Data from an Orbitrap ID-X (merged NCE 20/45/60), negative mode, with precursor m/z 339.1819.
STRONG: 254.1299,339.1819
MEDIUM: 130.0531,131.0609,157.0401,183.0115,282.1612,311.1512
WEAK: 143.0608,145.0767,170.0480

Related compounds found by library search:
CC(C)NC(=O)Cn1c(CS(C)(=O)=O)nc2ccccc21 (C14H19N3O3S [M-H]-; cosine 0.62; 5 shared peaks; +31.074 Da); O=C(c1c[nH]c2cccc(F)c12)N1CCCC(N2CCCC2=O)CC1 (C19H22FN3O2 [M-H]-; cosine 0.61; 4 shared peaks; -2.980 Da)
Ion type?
[M-H]-
Determine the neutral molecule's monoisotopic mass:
340.1899
Formulas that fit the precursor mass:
C11H28N6O4S (-0.3 ppm), C18H28O6 (+1.7 ppm), C19H24N4O2 (-2.2 ppm), C12H24N10S (-4.2 ppm); 20 CHNOPSFCl formulas within 5 ppm
Assigned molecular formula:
C19H24N4O2
Compound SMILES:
c1cc(NC(=O)C2CCN(C3CC3)CC2)cc2cc(C(=O)NC)[nH]c12
